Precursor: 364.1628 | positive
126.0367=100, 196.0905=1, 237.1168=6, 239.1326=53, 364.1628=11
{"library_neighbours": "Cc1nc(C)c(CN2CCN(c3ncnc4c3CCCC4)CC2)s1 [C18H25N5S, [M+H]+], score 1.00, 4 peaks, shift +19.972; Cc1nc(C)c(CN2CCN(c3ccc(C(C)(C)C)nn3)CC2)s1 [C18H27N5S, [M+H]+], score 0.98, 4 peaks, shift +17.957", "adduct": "[M+H]+", "formula": "C17H25N5S2", "fragments": "239.1326 C11H19N4S+; 237.1168 C11H17N4S+; 126.0367 C6H8NS+", "groups": "tertiary amine, thioether, piperazine, thiazole, pyrimidine", "smiles": "CSc1nc(C)c(C)c(N2CCN(Cc3sc(C)nc3C)CC2)n1", "instrument": "Orbitrap ID-X", "collision_energy": "30% (normalized)"}
